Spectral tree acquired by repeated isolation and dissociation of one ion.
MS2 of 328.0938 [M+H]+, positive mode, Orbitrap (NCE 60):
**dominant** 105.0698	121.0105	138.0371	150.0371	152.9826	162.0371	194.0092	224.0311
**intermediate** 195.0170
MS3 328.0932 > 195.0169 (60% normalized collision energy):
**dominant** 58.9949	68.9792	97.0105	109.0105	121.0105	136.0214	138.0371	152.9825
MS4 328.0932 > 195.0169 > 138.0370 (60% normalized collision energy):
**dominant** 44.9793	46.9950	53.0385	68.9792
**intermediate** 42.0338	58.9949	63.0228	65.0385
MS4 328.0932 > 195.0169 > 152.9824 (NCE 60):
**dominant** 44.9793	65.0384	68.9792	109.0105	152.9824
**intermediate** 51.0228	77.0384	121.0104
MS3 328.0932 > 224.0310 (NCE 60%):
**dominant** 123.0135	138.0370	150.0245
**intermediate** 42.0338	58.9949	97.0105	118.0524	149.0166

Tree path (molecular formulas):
C17H18N3S2+ -(C8H8)-> C9H10N3S2+
Assigned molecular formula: C17H17N3S2
Identify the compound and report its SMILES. c1cccc(CSc2ccc(-c3sc(C)nc3C)nn2)c1C
